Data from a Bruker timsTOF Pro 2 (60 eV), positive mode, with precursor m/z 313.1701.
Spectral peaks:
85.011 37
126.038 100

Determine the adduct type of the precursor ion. [M+H]+. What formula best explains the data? C14H24N4O2S. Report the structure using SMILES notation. Cc1nc(C(C)NC(=O)NC(C)C(=O)NC(C)(C)C)cs1.
